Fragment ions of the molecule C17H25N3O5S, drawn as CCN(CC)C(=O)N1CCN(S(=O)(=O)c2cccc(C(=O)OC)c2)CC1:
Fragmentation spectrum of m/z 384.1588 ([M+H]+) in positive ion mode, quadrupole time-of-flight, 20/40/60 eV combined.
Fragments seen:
msms <- data.frame(mz = c(72.045, 100.076, 135.045, 311.070, 384.159),
  intensity = c(0.27, 1.00, 0.06, 0.04, 0.07),
  ion = c("C3H6NO+", "C5H10NO+", "C8H7O2+", "C13H15N2O5S+", "C17H26N3O5S+"))
